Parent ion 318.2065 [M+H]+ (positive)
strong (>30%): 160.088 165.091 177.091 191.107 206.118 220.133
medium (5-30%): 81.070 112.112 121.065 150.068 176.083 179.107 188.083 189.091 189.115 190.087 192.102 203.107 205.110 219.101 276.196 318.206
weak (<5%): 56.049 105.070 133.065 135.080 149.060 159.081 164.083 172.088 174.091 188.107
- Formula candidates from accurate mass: C19H27NO3 (+0.4 ppm), C12H27N7OS (-1.8 ppm), C14H28ClN5O (+3.1 ppm), C13H28N5O2P (+3.7 ppm), C14H27F4NO2 (+4.5 ppm); 8 CHNOPSFCl formulas within 5 ppm
- what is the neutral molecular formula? C19H27NO3
- Fragment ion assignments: 220.133 C13H18NO2+; 206.118 C12H16NO2+; 191.107 C12H15O2+; 165.091 C10H13O2+; 160.088 C11H12O+
- Proposed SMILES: COc1cc2c(cc1OC)C1CC(=O)C(CC(C)C)CN1CC2
- Putative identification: Tetrabenazine
- Which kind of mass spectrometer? Orbitrap ID-X
- Which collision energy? NCE 45%
